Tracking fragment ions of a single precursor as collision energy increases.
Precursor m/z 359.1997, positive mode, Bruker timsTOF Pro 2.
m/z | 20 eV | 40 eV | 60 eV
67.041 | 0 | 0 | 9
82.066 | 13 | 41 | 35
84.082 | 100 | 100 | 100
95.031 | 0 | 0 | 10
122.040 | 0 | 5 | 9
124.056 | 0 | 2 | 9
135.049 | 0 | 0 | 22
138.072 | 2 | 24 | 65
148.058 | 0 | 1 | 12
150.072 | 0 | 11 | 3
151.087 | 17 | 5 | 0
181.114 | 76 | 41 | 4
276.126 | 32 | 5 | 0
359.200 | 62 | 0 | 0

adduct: [M+H]+
fragments: 276.126 C13H15FN5O+, 181.114 C10H14FN2+, 150.072 C9H9FN+, 138.072 C8H9FN+, 135.049 C8H6FN+, 95.031 C6H4F+, 84.082 C5H10N+, 82.066 C5H8N+
formula: C18H23FN6O
smiles: O=C(c1cn(C2CCNCC2)nn1)N1CCN(c2ccc(F)cc2)CC1
name: 1-(4-fluorophenyl)-4-[1-(piperidin-4-yl)-1H-1,2,3-triazole-4-carbonyl]piperazine
